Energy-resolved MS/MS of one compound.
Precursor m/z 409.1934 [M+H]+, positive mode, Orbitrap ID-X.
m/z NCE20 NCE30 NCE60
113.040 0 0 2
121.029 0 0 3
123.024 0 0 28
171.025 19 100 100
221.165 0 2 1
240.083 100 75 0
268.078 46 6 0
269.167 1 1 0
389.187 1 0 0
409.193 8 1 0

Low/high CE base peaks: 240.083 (C12H12F2NO2+) / 171.025 (C8H5F2O2+).
- For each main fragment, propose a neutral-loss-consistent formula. 268.078 C13H12F2NO3+, 240.083 C12H12F2NO2+, 171.025 C8H5F2O2+, 123.024 C7H4FO+
- Predicted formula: C21H26F2N2O4
- In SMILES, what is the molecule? O=C(C1CCCN1C(=O)c1ccccc1OC(F)F)N1CC(C2CCOCC2)C1
- Record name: 1-[2-(difluoromethoxy)benzoyl]-2-[3-(oxan-4-yl)azetidine-1-carbonyl]pyrrolidine
